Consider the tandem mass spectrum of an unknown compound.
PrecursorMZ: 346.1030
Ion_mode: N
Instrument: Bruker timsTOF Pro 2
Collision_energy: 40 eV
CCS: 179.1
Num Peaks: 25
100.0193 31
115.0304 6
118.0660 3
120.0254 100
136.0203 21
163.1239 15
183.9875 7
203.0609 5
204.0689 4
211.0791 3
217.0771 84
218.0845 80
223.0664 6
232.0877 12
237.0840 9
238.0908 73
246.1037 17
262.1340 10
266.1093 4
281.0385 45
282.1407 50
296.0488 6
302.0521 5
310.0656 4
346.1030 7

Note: [M-H]- assumed; M = 346.1030 + 1.0073 = 347.1103 Da.
10 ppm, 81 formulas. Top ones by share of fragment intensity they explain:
C17H18FN3O2S -0.3 ppm, 100%
C14H19F2N3O3S -3.6 ppm, 98%
C12H21N5O3S2 +4.9 ppm, 98%
C15H23FNO3PS -5.1 ppm, 93%
Flag: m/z 296.0488 has no C12H21N5O3S2-derived formula; C17H18FN3O2S gives C15H10N3O2S-.
With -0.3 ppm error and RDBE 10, C17H18FN3O2S fits the fragments better than the alternatives.
MS2 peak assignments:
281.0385 C15H9N2O2S-, loss of C2H8FN
183.9875 C7H3FNO2S-, loss of C10H14N2
163.1239 C10H15N2-, loss of C7H2FNO2S
120.0254 C7H3FN-, loss of C10H14N2O2S
100.0193 C7H2N-, loss of C10H15FN2O2S
Structural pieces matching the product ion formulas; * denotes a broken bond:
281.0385 *Cc1ccc(C)c(NS(=O)(=O)c2ccc(C#N)cc2*)c1
183.9875 *S(=O)(=O)c1ccc(C#N)cc1F
163.1239 *Nc1cc(CN(C)C)ccc1C
120.0254 *c1ccc(C#N)cc1F
Candidate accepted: Cc1ccc(CN(C)C)cc1NS(=O)(=O)c1ccc(C#N)cc1F, C17H18FN3O2S.
